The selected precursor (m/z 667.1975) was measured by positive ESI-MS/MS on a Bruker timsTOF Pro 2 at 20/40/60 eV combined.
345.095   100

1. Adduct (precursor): [2M+Na]+
2. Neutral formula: C15H13F3N4O
3. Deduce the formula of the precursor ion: C30H26F6N8NaO2+
4. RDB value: 10
